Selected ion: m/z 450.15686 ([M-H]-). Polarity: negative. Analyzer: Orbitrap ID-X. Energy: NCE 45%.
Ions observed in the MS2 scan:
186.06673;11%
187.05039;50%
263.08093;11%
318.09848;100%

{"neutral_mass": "451.1644", "formula": "C26H21N5O3", "groups": "amide, benzene ring, furan, pyrazole, pyrimidine", "smiles": "O=C(CCc1ccccc1)Nc1cc(-c2ccco2)nn1-c1nc(=O)cc(-c2ccccc2)[nH]1"}
